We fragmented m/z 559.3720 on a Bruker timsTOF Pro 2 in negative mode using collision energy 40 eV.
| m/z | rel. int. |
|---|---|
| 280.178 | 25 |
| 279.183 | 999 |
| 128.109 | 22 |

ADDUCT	[2M-H]-
FORMULA	C14H24N4O2
FRAGMENTS	279.183 C14H23N4O2-
SMILES	CCc1cc(NC(=O)N2CCOC(C)(CC)C2)n(C)n1
